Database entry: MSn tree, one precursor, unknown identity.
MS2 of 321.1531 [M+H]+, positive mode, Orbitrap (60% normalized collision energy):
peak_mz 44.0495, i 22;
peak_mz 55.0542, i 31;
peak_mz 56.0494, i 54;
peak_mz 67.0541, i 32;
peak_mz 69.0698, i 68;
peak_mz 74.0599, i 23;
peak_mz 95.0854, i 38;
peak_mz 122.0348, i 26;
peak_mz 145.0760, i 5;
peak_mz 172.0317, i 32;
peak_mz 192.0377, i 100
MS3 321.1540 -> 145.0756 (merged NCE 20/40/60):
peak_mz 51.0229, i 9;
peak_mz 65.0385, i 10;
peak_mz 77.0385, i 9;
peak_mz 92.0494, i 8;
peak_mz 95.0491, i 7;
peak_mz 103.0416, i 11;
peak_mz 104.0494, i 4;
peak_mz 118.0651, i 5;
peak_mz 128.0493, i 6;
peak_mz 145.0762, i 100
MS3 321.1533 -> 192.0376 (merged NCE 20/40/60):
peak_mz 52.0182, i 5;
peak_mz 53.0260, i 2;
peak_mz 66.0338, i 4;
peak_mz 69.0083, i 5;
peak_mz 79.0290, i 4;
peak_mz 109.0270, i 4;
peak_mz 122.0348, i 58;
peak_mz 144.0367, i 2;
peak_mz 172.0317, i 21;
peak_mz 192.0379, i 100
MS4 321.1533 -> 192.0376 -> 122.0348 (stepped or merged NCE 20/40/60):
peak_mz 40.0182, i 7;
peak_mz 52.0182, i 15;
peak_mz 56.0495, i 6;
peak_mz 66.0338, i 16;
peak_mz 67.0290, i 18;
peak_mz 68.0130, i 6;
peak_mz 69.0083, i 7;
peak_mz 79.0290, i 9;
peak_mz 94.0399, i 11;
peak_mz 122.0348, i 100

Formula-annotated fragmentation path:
C13H20F3N4O2+ -(C7H15NO)-> C6H5F3N3O+ -(CHF3)-> C5H4N3O+
- Which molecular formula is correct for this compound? C13H19F3N4O2
- Inferred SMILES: CC1(C)CC(NC(=O)Nc2ccn(CC(F)(F)F)n2)CCO1
